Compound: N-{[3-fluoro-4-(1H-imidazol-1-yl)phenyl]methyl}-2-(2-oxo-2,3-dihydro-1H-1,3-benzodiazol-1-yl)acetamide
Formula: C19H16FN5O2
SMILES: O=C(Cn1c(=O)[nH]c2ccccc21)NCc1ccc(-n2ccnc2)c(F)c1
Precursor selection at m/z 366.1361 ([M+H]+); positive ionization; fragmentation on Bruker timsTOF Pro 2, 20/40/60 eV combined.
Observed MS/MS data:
strong (>30%): 175.0672 176.0744 366.1379
medium (5-30%): 119.0610 147.0558 148.0563 190.0780 192.0937
weak (<5%): 101.0392 156.0683 162.0595 163.0670
